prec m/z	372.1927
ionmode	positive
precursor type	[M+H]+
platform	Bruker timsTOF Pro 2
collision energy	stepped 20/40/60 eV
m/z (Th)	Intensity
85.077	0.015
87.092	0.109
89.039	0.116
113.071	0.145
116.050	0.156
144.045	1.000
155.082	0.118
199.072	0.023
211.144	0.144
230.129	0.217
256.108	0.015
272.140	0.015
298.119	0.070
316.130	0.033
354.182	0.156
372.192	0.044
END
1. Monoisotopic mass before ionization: 371.1845
2. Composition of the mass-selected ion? C20H26N3O4+
3. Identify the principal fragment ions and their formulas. 230.129 C13H16N3O+, 144.045 C9H6NO+, 116.050 C8H6N+
4. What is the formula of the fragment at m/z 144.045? C9H6NO+
5. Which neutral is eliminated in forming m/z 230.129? C7H10O3
6. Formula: C20H25N3O4
7. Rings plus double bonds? 10
8. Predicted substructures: carboxylic acid; amide; benzene ring; indole; piperazine
9. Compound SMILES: CC(C)(C)C(C(=O)O)C(=O)N1CCN(C(=O)c2cc3ccccc3[nH]2)CC1
10. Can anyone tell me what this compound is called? 2-[4-(1H-indole-2-carbonyl)piperazine-1-carbonyl]-3,3-dimethylbutanoic acid
